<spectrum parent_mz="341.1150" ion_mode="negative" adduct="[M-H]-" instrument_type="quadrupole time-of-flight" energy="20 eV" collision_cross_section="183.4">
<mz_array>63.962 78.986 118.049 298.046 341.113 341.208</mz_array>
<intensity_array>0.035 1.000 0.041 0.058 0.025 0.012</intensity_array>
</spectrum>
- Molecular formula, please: C13H21F3N2O3S
- Proposed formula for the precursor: C13H20F3N2O3S-
- Product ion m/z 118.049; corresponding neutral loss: C8H14FNO3S
- Best-matching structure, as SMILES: FC(F)(F)C1CC(NC(=O)N2CCCCC2CS(C)(=O)=O)C1
